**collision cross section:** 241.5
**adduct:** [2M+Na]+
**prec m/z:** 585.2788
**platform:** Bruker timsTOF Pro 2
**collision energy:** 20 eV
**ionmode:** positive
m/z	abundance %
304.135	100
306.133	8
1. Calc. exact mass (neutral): 281.1449
2. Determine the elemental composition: C15H23NO2S
3. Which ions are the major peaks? 304.135 C15H23NNaO2S+
